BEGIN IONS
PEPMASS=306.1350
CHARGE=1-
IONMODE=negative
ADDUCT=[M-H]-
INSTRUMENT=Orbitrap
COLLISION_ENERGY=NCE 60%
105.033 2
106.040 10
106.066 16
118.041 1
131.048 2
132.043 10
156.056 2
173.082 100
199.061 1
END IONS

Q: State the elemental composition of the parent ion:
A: C17H16N5O-
Q: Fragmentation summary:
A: 173.082 C9H9N4-; 132.043 C6H4N4-; 106.066 C7H8N-
Q: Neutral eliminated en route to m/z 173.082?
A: C8H7NO
Q: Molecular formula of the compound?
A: C17H17N5O
Q: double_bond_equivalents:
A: 12
Q: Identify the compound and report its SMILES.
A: Cc1ccc(NC(=O)Nc2cccn3nc(C4CC4)nc23)cc1
Q: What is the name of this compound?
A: 3-{2-CYCLOPROPYL-[1,2,4]TRIAZOLO[1,5-A]PYRIDIN-8-YL}-1-(4-METHYLPHENYL)UREA
